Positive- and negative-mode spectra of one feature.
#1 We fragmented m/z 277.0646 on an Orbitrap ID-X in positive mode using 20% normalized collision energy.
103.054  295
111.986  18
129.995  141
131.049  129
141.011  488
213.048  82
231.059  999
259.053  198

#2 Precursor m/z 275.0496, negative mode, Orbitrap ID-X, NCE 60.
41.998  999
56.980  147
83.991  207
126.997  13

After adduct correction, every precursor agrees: 276.0573 from 277.0646 as [M+H]+; 276.0569 from 275.0496 as [M-H]-.
Question: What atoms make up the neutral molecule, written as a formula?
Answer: C13H12N2O3S
Question: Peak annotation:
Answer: from the [M+H]+ precursor, 259.053 C13H11N2O2S+; 231.059 C12H11N2OS+; 141.011 C5H5N2OS+; 131.049 C9H7O+; 103.054 C8H7+
Question: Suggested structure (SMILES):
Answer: O=C(NCC(C(=O)O)c1ccccc1)c1cscn1
